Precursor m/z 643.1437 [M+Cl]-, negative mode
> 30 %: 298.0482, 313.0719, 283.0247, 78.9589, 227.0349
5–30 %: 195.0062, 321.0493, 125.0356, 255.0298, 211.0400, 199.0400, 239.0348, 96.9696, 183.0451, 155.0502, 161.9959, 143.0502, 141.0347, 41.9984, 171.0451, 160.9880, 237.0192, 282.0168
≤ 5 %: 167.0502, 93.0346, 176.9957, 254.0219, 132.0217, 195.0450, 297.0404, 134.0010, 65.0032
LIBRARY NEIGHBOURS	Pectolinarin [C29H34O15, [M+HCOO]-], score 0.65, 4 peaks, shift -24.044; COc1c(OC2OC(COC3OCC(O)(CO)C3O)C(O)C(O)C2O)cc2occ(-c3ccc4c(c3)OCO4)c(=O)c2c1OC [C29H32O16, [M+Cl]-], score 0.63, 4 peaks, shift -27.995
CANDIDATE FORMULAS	C28H32O15 (+0.3 ppm), C18H35ClF5N6O5PS (+1.2 ppm), C21H36F3N4O7PS2 (+4.6 ppm); 467 CHNOPSFCl formulas within 5 ppm
FORMULA	C28H32O15
SMILES	COc1ccc(-c2coc3cc(OC4OC(COC5OCC(O)C(O)C5O)C(O)C(O)C4O)c(OC)c(O)c3c2=O)cc1
NAME	Kakkalide
INSTRUMENT	Orbitrap ID-X, MSn scans merged into one pseudo-MS2
COLLISION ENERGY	NCE 20/30/40/60 merged
